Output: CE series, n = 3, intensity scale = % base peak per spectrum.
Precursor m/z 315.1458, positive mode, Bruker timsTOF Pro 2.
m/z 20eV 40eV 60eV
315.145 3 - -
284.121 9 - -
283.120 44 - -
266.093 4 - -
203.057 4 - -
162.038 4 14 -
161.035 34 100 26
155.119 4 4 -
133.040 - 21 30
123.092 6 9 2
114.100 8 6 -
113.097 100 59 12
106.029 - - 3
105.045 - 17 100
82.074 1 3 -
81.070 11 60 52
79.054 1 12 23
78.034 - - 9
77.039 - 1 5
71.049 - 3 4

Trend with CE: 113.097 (C7H13O+) dominant early, 105.045 (C6H5N2+) dominant late.
ADDUCT	[M+H]+
FRAGMENTS	283.120 C15H15N4O2+; 133.040 C7H5N2O+; 113.097 C7H13O+; 105.045 C6H5N2+; 81.070 C6H9+; 79.054 C6H7+
FORMULA	C16H18N4O3
SMILES	COC1(c2noc(-c3cccc4[nH]c(=O)[nH]c34)n2)CCCCC1
